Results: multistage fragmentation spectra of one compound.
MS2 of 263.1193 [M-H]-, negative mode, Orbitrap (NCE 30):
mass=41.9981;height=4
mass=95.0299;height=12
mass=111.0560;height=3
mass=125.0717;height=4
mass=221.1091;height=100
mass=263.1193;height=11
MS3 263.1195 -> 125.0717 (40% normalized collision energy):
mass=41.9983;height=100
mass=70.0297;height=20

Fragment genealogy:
C14H16FN2O2- -(C8H7FO)-> C6H9N2O-
{"formula": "C14H17FN2O2", "smiles": "CC(=O)N1CCC(NC(=O)c2ccc(F)cc2)CC1"}
